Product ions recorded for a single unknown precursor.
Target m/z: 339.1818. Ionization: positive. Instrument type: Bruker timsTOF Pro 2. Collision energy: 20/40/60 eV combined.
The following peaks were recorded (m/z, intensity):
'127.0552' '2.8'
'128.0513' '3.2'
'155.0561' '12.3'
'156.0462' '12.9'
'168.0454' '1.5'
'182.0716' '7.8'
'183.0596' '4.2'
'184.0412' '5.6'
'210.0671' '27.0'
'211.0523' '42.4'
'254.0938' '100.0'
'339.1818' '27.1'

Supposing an [M+H]+ ion, M works out to 339.1818 - 1.0073 = 338.1745 Da.
Against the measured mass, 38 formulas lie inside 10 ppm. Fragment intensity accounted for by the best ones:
C19H22N4O2 +0.7 ppm, 98%
C9H20F2N10O2 +1.9 ppm, 92%
C12H27FN6S2 +6.7 ppm, 89%
Looks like C19H22N4O2 is the answer: fragments fit, +0.7 ppm, RDBE 11.
Here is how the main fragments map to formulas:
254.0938 C14H12N3O2+, loss of C5H11N
210.0671 C12H8N3O+, loss of C7H15NO
182.0716 C11H8N3+, loss of C8H15NO2
Substructure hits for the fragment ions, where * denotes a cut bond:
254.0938 *CCNC(=O)c1c[nH]nc1-c1cc2ccccc2o1
So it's CCN(CCNC(=O)c1c[nH]nc1-c1cc2ccccc2o1)C1CC1, which fits C19H22N4O2.
